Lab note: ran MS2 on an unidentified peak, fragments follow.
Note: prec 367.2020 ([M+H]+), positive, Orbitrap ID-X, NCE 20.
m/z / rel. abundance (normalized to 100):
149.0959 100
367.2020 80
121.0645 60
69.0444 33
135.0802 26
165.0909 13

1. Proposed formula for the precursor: C22H27N2O3+
2. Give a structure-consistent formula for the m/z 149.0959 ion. C10H13O+
3. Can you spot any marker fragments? 121.0645 = methoxybenzyl
4. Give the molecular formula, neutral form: C22H26N2O3
5. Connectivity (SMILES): COc1ccc(CCCOC(Cn2ccnc2)c2ccc(OC)cc2)cc1
